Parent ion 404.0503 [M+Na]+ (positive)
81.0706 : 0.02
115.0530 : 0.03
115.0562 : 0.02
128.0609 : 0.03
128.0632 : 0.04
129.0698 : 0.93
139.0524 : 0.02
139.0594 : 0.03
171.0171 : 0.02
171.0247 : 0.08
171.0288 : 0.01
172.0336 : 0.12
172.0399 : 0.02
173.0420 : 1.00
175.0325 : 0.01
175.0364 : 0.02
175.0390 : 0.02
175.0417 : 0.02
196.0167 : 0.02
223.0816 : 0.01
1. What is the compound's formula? C19H15N3O2S2
2. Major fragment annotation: 173.0420 C11H9S+
3. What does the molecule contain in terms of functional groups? amide; benzene ring; thiophene; pyrimidine
4. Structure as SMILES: O=C(Cn1cnc2ccsc2c1=O)NC(c1ccccc1)c1cccs1
5. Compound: 2-{4-oxo-3H,4H-thieno[3,2-d]pyrimidin-3-yl}-N-[phenyl(thiophen-2-yl)methyl]acetamide
6. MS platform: Bruker timsTOF Pro 2
7. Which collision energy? 60 eV
8. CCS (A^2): 188.4
